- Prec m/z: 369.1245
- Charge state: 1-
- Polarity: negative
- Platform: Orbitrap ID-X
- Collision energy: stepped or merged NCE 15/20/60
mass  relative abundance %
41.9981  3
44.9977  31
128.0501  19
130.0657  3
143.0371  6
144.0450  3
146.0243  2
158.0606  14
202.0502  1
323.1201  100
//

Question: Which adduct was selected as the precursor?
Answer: [M+HCOO]-
Question: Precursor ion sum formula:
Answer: C20H18FN2O4-
Question: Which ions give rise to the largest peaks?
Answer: 323.1201 C19H16FN2O2-, 158.0606 C10H8NO-, 128.0501 C9H6N-
Question: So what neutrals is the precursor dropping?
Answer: CH2O2 (formic acid from the adduct) to 323.1201
Question: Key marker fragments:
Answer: 41.9981 = cyanate
Question: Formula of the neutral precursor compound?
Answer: C19H17FN2O2
Question: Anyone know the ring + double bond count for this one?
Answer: 12
Question: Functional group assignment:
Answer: amide, methoxy, benzene ring, pyridine, aryl fluoride
Question: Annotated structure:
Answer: COc1ccc2nccc(C(=O)NCCc3ccc(F)cc3)c2c1
